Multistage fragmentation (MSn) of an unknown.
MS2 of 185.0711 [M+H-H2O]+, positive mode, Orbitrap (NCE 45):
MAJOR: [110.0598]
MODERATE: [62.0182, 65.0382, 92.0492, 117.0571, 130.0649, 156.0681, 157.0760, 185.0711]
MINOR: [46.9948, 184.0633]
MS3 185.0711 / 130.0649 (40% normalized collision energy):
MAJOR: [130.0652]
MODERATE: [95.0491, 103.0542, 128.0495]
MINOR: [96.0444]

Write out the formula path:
C11H9N2O+, minus C2HNO gives C9H8N+
Formula: C11H10N2O2
Smiles: c1ccc(C(=O)O)n1Cc1ccccn1
